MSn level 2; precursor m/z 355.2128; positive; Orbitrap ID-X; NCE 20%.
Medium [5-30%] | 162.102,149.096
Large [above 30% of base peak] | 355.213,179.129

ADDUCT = [M+H]+
FORMULA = C20H26N4O2
SMILES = C1CCC(NC(=O)C(CC)c2ccc(OC)cc2)CN1c1cccnn1
NAME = 2-(4-methoxyphenyl)-N-[1-(pyridazin-3-yl)piperidin-3-yl]butanamide
